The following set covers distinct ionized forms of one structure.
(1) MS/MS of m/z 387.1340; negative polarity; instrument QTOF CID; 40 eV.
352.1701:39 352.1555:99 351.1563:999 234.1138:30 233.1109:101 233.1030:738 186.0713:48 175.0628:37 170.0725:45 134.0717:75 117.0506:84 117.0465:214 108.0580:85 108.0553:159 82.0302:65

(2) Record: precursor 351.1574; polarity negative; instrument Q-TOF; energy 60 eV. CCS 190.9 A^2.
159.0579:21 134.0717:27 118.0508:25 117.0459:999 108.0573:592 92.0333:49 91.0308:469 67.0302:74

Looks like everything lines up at 352.1646 from 387.1340 as [M+Cl]-, 352.1647 from 351.1574 as [M-H]- neutral.
1. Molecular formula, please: C18H20N6O2
2. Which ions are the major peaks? from the [M-H]- precursor, 117.0459 C7H5N2-; 108.0573 C5H6N3-; 91.0308 C5H3N2-
3. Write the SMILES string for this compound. Cc1nccc(NC2COCCC2NC(=O)c2ccn3cncc3c2)n1
